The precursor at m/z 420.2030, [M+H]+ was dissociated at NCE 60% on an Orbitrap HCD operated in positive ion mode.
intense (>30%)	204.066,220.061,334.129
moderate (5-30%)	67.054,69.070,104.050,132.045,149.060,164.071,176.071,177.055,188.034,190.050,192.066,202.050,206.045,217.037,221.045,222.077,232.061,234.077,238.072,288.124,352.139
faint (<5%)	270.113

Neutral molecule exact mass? 419.1944
Candidate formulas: C12H30FN7O6S (-1.2 ppm), C13H31FN5O7P (+2.9 ppm), C18H34ClN5S2 (+3.1 ppm), C22H29NO7 (+3.2 ppm); 54 CHNOPSFCl formulas within 5 ppm
What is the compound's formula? C22H29NO7
Determine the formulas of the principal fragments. 334.129 C17H20NO6+, 234.077 C12H12NO4+, 232.061 C12H10NO4+, 222.077 C11H12NO4+, 220.061 C11H10NO4+, 204.066 C11H10NO3+, 192.066 C10H10NO3+, 69.070 C5H9+
To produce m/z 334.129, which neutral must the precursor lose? C5H10O
Molecule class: Carboxylic acids and derivatives / Amino acids, peptides, and analogues
Structure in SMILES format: CCC(C)C(C(=O)O)N1Cc2c(OCC=C(C)C)c(C)c(OC)c(C(=O)O)c2C1=O
